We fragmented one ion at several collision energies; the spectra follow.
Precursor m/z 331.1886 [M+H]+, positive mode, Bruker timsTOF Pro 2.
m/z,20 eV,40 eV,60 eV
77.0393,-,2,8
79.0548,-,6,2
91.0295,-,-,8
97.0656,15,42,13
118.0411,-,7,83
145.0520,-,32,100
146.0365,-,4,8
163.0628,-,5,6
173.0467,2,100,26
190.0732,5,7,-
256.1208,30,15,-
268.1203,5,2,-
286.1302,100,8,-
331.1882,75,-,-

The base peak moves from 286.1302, C14H16N5O2+, at the lowest energy to 145.0520, C7H5N4+, at the highest.
Suggest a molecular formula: C16H22N6O2. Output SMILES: C1(CNC(=O)c2ccnc(-n3cncn3)c2)(N(C)C)CCOCC1.
